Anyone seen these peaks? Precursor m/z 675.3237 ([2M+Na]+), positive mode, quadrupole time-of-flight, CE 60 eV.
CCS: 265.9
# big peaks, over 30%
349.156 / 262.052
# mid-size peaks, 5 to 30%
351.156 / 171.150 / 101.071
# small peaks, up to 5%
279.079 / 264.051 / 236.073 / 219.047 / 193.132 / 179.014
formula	C16H26N2O3S
fragments	193.132 C9H18N2NaO+; 171.150 C9H19N2O+; 101.071 C4H9N2O+
rdbe	5
smiles	CCC(C)(C)NC(=O)NC(C)CS(=O)(=O)c1ccc(C)cc1
